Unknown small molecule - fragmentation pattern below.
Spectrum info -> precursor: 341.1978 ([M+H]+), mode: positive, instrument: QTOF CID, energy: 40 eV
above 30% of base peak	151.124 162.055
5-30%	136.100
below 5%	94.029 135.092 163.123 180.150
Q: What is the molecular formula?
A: C19H24N4O2
Q: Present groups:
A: tertiary amine, furan, imidazole
Q: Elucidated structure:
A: Cc1oc(-c2ccco2)nc1CN1CCc2c(nc(C(C)C)n2C)C1
